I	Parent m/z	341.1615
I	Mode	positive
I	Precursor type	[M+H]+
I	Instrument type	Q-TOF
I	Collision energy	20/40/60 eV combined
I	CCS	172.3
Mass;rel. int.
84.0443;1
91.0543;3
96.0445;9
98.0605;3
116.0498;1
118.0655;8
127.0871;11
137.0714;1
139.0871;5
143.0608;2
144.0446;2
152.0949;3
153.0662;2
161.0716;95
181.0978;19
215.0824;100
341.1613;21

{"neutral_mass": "340.1535", "fragments": "215.0824 C12H11N2O2+, 181.0978 C9H13N2O2+, 161.0716 C9H9N2O+, 127.0871 C6H11N2O+, 96.0445 C5H6NO+", "formula": "C18H20N4O3", "groups": "amide; benzene ring; pyrimidine", "smiles": "Cc1cc(CN(C)C(=O)CCn2cnc3c(C)cccc3c2=O)no1"}
